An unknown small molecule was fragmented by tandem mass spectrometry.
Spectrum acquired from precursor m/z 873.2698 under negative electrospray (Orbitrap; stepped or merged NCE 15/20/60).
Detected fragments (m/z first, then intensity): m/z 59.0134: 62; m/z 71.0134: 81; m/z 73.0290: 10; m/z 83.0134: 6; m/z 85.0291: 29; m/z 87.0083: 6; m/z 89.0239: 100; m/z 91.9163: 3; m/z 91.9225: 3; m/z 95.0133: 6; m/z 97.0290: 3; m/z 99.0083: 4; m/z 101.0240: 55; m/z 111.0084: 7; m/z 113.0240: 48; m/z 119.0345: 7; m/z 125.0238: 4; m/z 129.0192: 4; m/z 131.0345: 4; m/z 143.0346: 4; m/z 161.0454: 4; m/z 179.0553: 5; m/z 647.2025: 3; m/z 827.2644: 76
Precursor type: [M+HCOO]-. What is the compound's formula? C30H52O26. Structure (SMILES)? OCC1OC(OC2(COC3(COC4(COC5(CO)OC(CO)C(O)C5O)OC(CO)C(O)C4O)OC(CO)C(O)C3O)OC(CO)C(O)C2O)C(O)C(O)C1O. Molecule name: 1F-Fructofuranosylnystose. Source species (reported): Saussurea costus, Allium cepa.
